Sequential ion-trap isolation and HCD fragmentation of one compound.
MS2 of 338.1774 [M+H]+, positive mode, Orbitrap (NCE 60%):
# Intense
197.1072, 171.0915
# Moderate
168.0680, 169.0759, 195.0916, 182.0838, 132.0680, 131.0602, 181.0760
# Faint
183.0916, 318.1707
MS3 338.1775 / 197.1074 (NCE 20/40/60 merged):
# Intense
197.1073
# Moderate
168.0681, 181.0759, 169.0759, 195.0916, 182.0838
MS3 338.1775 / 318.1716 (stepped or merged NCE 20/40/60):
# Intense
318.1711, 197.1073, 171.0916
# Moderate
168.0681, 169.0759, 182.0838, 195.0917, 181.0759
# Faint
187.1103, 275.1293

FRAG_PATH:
C19H21FN5+, minus C6H8FN3 gives C13H13N2+
C19H21FN5+, minus FH gives C19H20N5+
{"formula": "C19H20FN5", "smiles": "CCc1ncnc(N2CCC(c3ccc4cccnc4n3)CC2)c1F"}
